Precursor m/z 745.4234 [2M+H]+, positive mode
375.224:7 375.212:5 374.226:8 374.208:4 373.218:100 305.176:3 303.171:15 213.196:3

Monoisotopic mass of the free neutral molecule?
372.2083
Molecular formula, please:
C18H32N2O4S
What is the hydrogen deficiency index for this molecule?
4
Q: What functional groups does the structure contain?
amide; sulfone
SMILES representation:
C1CC(CNC(=O)CCC)CCC1CNC(=O)C1CCS(=O)(=O)CC1
What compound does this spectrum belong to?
1,1-dioxo-N-{[(1r,4r)-4-(butanamidomethyl)cyclohexyl]methyl}-1lambda6-thiane-4-carboxamide
MS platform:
Bruker timsTOF Pro 2
Which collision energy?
40 eV
CCS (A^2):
260.6
